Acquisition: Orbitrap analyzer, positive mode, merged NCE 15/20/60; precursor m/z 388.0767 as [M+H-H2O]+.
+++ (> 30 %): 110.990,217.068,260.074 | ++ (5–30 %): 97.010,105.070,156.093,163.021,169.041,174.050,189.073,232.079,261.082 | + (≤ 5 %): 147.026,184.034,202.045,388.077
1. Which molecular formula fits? C20H20ClNO4S
2. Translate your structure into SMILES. CC(C)(Oc1ccc(Cl)cc1)C(=O)NCC(O)c1ccc(-c2ccsc2)o1
